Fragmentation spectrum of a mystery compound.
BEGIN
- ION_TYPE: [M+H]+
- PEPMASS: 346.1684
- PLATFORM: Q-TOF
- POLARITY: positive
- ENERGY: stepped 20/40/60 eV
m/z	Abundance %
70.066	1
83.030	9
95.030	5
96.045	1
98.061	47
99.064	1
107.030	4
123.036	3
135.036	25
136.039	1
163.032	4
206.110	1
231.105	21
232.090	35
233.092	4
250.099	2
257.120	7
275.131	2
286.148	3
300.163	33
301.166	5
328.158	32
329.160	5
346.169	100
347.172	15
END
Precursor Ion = C17H21FN5O2+
Fragments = 300.163 C16H19FN5+; 232.090 C12H11FN3O+; 98.061 C5H8NO+
Formula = C17H20FN5O2
Groups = amide; lactam; benzene ring; aryl fluoride
Smiles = CC(C)c1nc(C(=O)NC2CCN(C)C2=O)nn1-c1ccccc1F
